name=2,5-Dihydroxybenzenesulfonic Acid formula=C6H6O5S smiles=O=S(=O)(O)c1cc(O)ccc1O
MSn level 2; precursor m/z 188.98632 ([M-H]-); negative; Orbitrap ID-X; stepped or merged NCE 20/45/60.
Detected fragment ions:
79.95672 58
80.96461 16
108.02111 7
109.02900 9
188.98569 100
